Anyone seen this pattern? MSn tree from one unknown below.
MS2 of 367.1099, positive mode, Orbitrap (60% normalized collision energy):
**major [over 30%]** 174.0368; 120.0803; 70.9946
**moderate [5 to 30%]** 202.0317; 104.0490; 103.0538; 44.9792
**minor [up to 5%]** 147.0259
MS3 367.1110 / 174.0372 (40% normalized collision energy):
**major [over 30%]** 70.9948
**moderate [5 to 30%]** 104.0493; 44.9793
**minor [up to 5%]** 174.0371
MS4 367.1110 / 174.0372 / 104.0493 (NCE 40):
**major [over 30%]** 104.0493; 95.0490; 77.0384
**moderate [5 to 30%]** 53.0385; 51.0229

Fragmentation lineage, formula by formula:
C20H19N2O3S+, minus C10H11NO3 gives C10H8NS+
1. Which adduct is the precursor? [M+H]+
2. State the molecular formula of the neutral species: C20H18N2O3S
3. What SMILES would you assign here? O=C(Cc1csc(-c2ccccc2)n1)NC(Cc1ccccc1)C(=O)O
